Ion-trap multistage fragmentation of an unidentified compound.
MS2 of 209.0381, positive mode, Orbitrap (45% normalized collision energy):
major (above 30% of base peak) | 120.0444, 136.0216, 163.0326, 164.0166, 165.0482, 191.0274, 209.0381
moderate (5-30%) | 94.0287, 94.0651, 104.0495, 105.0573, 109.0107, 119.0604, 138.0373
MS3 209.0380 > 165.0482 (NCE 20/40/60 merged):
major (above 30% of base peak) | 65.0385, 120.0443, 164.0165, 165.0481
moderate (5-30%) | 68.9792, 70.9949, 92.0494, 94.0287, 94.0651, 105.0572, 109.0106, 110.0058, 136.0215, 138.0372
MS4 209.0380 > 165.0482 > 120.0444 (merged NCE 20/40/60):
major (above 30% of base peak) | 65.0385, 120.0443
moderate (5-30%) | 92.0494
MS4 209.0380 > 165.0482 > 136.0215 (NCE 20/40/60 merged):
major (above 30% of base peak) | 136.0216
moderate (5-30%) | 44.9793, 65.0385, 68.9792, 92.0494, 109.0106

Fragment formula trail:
C9H9N2O2S+ -(CO2)-> C8H9N2S+ -(CH3N)-> C7H6NS+
Question: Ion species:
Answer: [M+H]+
Question: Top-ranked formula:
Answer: C9H8N2O2S
Question: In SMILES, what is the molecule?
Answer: Cc1ncsc1-c1c[nH]cc1C(=O)O
